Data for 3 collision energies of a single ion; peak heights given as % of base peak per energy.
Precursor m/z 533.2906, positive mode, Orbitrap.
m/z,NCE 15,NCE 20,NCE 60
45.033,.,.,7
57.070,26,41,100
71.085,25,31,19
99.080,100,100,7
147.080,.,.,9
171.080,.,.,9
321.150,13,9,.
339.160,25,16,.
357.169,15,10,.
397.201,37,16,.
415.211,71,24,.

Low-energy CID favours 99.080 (C6H11O+), whereas high-energy CID favours 57.070 (C4H9+).
{"adduct": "[M+H]+", "fragments": "415.211 C24H31O6+; 397.201 C24H29O5+; 357.169 C21H25O5+; 339.160 C18H24FO5+; 321.150 C18H22FO4+; 99.080 C6H11O+; 71.085 C5H11+; 57.070 C4H9+", "formula": "C30H41FO7", "name": "Triamcinolone hexacetonide", "smiles": "C1=CC2(C)C(=CC1=O)CCC1C3CC4OC(C)(C)OC4(C(=O)COC(=O)CC(C)(C)C)C3(C)CC(O)C12F"}
